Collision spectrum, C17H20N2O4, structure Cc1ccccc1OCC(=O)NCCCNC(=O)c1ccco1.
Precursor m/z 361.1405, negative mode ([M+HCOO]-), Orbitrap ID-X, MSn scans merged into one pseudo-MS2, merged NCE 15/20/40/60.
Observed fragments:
mz,intensity
41.998,262
44.014,62
44.998,626
67.019,113
107.050,999
132.082,176
257.129,62
315.134,662
